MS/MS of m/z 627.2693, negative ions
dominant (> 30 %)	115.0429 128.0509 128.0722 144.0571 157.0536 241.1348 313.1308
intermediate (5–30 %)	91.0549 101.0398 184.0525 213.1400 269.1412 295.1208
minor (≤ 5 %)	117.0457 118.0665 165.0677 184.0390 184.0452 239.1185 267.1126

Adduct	[2M-H]-
Formula	C16H18N4O3
Fragments	313.1308 C16H17N4O3-, 295.1208 C16H15N4O2-, 269.1412 C15H17N4O-, 184.0525 C10H6N3O-, 144.0571 C8H6N3-, 128.0722 C6H10NO2-
Smiles	O=C(O)C1CCCCN1C(=O)Cn1cc(-c2ccccc2)nn1
Name	1-[2-(4-phenyl-1H-1,2,3-triazol-1-yl)acetyl]piperidine-2-carboxylic acid
Instrument	Bruker timsTOF Pro 2
Collision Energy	60 eV
Ccs	245.1
